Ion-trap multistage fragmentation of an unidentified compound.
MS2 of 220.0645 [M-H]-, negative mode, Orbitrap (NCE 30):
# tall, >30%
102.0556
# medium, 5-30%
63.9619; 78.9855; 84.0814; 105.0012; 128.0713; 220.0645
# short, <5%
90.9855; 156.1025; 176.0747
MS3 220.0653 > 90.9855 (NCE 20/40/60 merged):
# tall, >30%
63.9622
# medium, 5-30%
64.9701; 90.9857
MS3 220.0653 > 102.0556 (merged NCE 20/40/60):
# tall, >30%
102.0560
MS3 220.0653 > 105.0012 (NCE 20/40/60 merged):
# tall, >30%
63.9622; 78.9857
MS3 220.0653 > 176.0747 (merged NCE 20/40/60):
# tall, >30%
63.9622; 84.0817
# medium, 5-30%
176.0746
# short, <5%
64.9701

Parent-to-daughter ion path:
C8H14NO4S- -(C6H11NO2)-> C2H3O2S-
C8H14NO4S- -(C4H6O2S)-> C4H8NO2-
C8H14NO4S- -(C5H9NO2)-> C3H5O2S-
C8H14NO4S- -(CO2)-> C7H14NO2S-
formula	C8H15NO4S
smiles	C1CS(=O)(=O)CCN1C(C)(C)C(=O)O
